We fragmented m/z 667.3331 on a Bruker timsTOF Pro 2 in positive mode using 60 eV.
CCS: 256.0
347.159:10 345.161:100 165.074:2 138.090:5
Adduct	[2M+Na]+
Formula	C17H26N2O2S
Fragments	345.161 C17H26N2NaO2S+; 138.090 C8H12NO+
Groups	alcohol; urea; thioether; benzene ring; piperidine
Smiles	CCSc1ccc(C(C)NC(=O)N2CCCC(CO)C2)cc1
